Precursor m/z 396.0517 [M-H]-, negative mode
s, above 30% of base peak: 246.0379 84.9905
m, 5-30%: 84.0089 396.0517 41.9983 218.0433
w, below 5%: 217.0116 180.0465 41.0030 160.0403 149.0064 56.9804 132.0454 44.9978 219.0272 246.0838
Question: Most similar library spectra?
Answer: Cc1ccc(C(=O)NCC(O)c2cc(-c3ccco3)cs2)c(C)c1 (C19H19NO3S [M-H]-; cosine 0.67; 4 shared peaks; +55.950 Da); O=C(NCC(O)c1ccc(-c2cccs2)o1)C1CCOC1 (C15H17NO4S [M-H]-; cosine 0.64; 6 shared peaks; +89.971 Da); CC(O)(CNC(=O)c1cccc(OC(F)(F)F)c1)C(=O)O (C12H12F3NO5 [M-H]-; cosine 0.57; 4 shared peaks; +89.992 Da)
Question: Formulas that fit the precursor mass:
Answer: C11H18ClF2NO10 (+0.6 ppm), C18H14F3NO4S (-1.5 ppm), C11H11F4N7O3S (+2.4 ppm), C10H13ClF5N5O4 (+3.4 ppm), C24H12FNO2S (+4.3 ppm); 101 CHNOPSFCl formulas within 5 ppm
Question: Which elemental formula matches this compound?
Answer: C18H14F3NO4S
Question: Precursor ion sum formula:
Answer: C18H13F3NO4S-
Question: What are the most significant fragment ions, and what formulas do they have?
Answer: 246.0379 C16H8NS-; 218.0433 C9H7F3NO2-; 180.0465 C9H7FNO2-; 160.0403 C9H6NO2-; 84.9905 CF3O-; 84.0089 C3H2NO2-; 41.9983 CNO-; 41.0030 C2HO-
Question: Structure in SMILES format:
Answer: O=C(NCC(O)c1ccc(-c2cccs2)o1)c1ccc(OC(F)(F)F)cc1
Question: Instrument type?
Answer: Orbitrap ID-X, MSn scans merged into one pseudo-MS2
Question: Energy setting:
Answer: NCE 20/30/40/60 merged
